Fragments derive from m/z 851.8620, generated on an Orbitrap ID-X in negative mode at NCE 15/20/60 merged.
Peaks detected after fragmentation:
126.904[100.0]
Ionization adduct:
[M+HCOO]-
Provide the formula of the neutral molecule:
C18H24I3N3O9
Diagnostic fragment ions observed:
126.904 = iodide
Which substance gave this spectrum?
ioversol
Structure, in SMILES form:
O=C(NCC(O)CO)c1c(I)c(C(=O)NCC(O)CO)c(I)c(N(CCO)C(=O)CO)c1I
